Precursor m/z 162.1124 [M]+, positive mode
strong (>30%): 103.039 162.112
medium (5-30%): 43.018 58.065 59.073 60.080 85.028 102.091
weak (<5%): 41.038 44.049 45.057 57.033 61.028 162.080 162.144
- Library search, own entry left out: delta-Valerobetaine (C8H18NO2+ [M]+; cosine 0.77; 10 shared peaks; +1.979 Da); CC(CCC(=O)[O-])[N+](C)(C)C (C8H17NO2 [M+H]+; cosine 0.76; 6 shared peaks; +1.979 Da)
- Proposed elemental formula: C7H16NO3+
- Determine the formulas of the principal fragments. 103.039 C4H7O3+; 102.091 C5H12NO+; 85.028 C4H5O2+; 60.080 C3H10N+; 43.018 C2H3O+
- Which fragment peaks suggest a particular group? 85.028 = acylcarnitine marker; 60.080 = protonated trimethylamine; 58.065 = dimethyliminium
- What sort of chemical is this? Organic nitrogen compounds > Organonitrogen compounds > Quaternary ammonium salts
- What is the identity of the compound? L-carnitine
- Structure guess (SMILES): C[N+](C)(C)CC(O)CC(=O)O
- Known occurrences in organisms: Homo sapiens, Caenorhabditis elegans
- Instrument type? Orbitrap ID-X
- Collision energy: merged NCE 20/30/60
